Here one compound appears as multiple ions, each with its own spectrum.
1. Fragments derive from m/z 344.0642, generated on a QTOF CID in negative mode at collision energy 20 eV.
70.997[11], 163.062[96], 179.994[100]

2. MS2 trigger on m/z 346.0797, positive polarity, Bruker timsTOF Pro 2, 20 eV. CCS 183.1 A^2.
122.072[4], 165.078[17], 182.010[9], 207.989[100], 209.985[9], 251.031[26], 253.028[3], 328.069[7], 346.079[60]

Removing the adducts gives 345.0715 from 344.0642 as [M-H]-, 345.0724 from 346.0797 as [M+H]+.
Formula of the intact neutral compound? C15H15N5OS2
For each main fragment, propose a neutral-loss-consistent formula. from the [M+H]+ precursor, 328.069 C15H14N5S2+, 251.031 C11H11N2OS2+, 207.989 C9H6NOS2+, 182.010 C8H8NS2+, 165.078 C7H9N4O+
Propose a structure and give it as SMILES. Cc1nc(-c2ccsc2)sc1C(=O)NCCNc1ncccn1
